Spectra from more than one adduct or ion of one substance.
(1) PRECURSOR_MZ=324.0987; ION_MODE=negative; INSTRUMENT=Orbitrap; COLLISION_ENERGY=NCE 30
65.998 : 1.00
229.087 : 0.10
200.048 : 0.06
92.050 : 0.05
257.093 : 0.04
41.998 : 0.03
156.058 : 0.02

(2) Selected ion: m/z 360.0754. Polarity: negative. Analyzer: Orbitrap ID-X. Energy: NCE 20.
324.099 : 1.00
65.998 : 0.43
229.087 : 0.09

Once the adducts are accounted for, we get 325.1060 from 324.0987 as [M-H]-; 325.1060 from 360.0754 as [M+Cl]-.
- What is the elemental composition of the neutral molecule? C17H15N3O4
- Give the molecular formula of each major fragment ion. from the [M-H]- precursor, 257.093 C14H13N2O3-, 65.998 C3NO-, 41.998 CNO-
- Predicted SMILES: CCOC(=O)c1ccc(-c2ccc(C=NNC(=O)CC#N)o2)cc1
